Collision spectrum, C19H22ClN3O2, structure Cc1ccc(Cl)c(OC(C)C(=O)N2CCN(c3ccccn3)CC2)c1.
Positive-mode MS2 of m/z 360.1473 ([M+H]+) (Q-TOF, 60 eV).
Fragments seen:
30-100%: 78.034, 107.061, 119.061, 121.076. 5-30%: 89.039, 95.060, 105.070, 125.016, 134.073, 147.092.
